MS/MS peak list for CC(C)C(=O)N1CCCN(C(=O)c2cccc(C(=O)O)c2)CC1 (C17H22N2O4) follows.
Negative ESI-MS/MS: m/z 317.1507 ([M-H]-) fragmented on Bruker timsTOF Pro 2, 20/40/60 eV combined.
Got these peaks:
mz,intensity
85.064,4
112.076,3
119.048,2
120.045,23
133.064,4
138.093,2
146.060,4
174.091,2
203.119,46
255.150,5
273.160,22
317.149,100
